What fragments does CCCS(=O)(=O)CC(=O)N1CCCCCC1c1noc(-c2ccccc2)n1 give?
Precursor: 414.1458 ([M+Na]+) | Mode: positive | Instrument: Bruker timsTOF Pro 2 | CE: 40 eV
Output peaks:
  (98.097, 100) = C6H12N+
  (414.147, 72) = C19H25N3NaO4S+
  (268.098, 15) = C11H19NNaO3S+
  (119.086, 14)
  (246.118, 12) = C11H20NO3S+
  (105.035, 8) = C7H5O+
  (264.109, 7) = C14H15N3NaO+
  (139.100, 7) = C8H13NO+
  (169.038, 5) = C8H6N2NaO+
  (278.130, 5)
  (140.107, 5) = C8H14NO+
  (317.055, 4)
CCS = 197.6
